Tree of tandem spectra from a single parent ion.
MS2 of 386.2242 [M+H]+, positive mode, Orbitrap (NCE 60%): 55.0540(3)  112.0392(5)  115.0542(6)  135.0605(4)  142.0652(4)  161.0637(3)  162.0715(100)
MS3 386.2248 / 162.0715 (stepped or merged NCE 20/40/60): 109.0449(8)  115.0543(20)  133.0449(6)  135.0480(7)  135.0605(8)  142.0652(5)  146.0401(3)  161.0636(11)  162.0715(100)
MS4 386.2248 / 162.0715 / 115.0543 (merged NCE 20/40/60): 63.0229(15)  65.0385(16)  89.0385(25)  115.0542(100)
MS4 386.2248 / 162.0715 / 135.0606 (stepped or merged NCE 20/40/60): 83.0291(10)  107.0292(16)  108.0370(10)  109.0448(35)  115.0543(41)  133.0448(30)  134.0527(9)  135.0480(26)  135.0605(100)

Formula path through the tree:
C22H29FN3O2+, minus C12H20N2O2 gives C10H9FN+, minus CH2FN gives C9H7+
C22H29FN3O2+, minus C12H20N2O2 gives C10H9FN+, minus CHN gives C9H8F+
{"formula": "C22H28FN3O2", "class": "Indoles", "smiles": "C1CCCCC(NC(=O)C2CC(=O)N(CCc3c[nH]c4ccc(F)cc34)C2)C1", "name": "N-cycloheptyl-1-[2-(5-fluoro-1H-indol-3-yl)ethyl]-5-oxopyrrolidine-3-carboxamide"}
